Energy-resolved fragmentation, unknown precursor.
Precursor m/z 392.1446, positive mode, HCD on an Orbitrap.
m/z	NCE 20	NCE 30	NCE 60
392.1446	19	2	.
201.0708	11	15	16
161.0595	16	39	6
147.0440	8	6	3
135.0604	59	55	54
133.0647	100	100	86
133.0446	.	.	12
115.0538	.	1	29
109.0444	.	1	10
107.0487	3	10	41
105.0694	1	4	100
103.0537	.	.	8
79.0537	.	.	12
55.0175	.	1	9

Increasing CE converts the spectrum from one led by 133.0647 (C9H9O+) to one led by 105.0694 (C8H9+).
The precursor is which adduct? [M+H-H2O]+
Which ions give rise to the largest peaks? 201.0708 C13H10FO+; 161.0595 C10H9O2+; 135.0604 C9H8F+; 133.0647 C9H9O+; 133.0446 C9H6F+; 115.0538 C9H7+; 107.0487 C7H7O+; 105.0694 C8H9+
Based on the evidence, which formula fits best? C24H21F2NO3
Which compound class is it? Organoheterocyclic compounds > Lactams > Beta lactams
What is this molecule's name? Ezetimibe
Inferred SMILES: O=C1C(CCC(O)c2ccc(F)cc2)C(c2ccc(O)cc2)N1c1ccc(F)cc1
